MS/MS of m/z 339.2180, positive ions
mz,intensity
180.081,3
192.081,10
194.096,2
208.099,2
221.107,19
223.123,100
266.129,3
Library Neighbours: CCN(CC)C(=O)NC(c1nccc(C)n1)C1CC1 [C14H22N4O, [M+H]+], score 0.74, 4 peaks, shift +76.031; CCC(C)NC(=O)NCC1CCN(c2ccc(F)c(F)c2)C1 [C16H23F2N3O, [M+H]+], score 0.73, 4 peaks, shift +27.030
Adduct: [M+H]+
Formula: C20H26N4O
Smiles: CCN(CC)C(=O)NC1C=C2c3cccc4[nH]cc(c34)CC2N(C)C1
Name: Lisuride
Instrument: Orbitrap ID-X
Collision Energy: NCE 30
